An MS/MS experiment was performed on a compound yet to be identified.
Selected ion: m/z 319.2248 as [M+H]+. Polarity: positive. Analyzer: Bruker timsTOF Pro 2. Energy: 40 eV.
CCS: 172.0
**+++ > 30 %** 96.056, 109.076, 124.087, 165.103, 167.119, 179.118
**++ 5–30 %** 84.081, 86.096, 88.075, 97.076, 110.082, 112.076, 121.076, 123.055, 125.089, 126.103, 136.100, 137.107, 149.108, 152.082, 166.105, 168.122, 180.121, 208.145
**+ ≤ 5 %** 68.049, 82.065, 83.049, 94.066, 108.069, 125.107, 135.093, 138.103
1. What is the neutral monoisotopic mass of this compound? 318.2168
2. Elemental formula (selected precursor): C16H27N6O+
3. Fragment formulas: 167.119 C9H15N2O+, 165.103 C9H13N2O+, 109.076 C6H9N2+
4. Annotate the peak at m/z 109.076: C6H9N2+
5. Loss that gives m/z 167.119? C7H12N4
6. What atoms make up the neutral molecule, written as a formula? C16H26N6O
7. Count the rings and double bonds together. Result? 7
8. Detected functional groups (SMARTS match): secondary amine; imidazole
9. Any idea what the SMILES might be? CCn1ccnc1C1OCCC1CNCc1c(C)nnn1CC
10. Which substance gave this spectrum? {[(2R,3S)-2-(1-ethyl-1H-imidazol-2-yl)oxolan-3-yl]methyl}[(1-ethyl-4-methyl-1H-1,2,3-triazol-5-yl)methyl]amine
